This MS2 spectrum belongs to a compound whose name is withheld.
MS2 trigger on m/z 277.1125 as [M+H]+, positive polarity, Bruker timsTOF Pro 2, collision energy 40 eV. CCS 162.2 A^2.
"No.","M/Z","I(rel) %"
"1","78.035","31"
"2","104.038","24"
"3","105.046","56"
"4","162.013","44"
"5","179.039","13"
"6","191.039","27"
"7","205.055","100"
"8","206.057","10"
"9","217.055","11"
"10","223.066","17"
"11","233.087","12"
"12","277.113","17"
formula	C13H16N4OS
smiles	O1CCN(c2nnc(-c3ccccn3)s2)CC1CC
